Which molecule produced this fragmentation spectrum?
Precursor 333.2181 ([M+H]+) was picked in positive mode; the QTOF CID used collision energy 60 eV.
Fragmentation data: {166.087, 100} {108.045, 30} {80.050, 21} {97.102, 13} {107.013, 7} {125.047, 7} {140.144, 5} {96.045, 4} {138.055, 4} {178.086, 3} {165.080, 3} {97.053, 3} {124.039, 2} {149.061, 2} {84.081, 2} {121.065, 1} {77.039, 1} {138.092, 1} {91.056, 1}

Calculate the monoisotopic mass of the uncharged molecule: 332.2100. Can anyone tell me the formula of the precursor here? C19H29N2O3+. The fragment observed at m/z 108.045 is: C6H6NO+. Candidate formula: C19H28N2O3. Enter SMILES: CC1CCC(N(C)CC(=O)Nc2ccc3c(c2)OCCCO3)CC1. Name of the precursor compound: N-(3,4-dihydro-2H-1,5-benzodioxepin-7-yl)-2-[methyl(4-methylcyclohexyl)amino]acetamide.
